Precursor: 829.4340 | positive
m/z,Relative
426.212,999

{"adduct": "[2M+Na]+", "formula": "C20H29N5O4", "instrument": "Bruker timsTOF Pro 2", "collision_energy": "stepped 20/40/60 eV", "ccs": "280.9"}
